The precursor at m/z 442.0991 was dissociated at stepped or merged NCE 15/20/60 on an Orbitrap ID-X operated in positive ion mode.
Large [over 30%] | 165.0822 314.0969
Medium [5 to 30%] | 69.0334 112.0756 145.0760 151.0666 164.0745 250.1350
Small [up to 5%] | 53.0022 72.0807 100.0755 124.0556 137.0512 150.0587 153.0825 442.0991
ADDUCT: [M+H]+
FORMULA: C19H21ClFN3O4S
RDBE: 10
GROUPS: amide, aniline nitrogen, sulfonamide, benzene ring, aryl fluoride, aryl chloride
SMILES: CN1c2ccc(F)cc2N(CCNC(=O)C(C)(C)Oc2ccc(Cl)cc2)S1(=O)=O
